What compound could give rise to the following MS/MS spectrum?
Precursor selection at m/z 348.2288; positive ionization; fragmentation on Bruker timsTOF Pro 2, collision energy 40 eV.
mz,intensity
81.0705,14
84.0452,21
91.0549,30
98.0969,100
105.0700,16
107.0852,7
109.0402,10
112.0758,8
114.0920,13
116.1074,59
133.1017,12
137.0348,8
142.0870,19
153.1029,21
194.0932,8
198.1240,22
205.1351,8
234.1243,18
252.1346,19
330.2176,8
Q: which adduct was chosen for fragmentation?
[M+H]+
Which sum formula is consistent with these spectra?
C19H29N3O3
Annotation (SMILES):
CC1CN(C(=O)Cc2noc(C3CC3C3CCCCC3)n2)CC(C)O1
